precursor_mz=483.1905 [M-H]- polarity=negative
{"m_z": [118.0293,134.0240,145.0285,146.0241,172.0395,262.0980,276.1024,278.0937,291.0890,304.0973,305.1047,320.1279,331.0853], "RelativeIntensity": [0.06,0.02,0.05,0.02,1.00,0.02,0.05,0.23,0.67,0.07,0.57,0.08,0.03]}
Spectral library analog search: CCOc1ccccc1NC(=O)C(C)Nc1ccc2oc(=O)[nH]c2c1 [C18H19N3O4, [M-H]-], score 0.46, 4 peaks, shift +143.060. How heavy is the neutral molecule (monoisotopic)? 484.1998. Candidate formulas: C19H29ClF4N6O2 (+0.2 ppm), C15H36ClF2N6O3PS (+2.9 ppm), C30H26F2N2O2 (+3.2 ppm), C29H28N2O5 (-4.2 ppm); 145 CHNOPSFCl formulas within 5 ppm. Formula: C29H28N2O5. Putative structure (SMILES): CCOc1ccc2c(c1)c(=O)c(C(=O)c1ccc(CC)cc1)cn2CC(=O)Nc1ccccc1OC. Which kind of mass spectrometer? Orbitrap ID-X. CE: NCE 60%.
